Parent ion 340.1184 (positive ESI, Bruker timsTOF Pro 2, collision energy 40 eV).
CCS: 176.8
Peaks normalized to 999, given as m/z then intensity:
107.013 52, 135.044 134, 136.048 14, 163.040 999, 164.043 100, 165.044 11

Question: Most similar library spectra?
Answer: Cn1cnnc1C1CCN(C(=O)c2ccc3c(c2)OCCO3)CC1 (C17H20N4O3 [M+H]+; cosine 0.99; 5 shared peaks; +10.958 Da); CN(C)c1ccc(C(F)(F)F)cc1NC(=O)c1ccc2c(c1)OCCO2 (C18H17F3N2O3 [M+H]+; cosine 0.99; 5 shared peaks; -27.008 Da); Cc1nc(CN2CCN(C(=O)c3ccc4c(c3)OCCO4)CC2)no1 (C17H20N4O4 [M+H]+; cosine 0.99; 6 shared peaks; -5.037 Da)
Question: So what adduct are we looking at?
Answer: [M+H]+
Question: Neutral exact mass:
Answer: 339.1107
Question: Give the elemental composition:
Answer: C19H17NO5
Question: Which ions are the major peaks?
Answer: 163.040 C9H7O3+, 135.044 C8H7O2+, 107.013 C6H3O2+
Question: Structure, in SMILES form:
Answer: C1C(C(=O)O)c2ccccc2CN1C(=O)c1ccc2c(c1)OCCO2
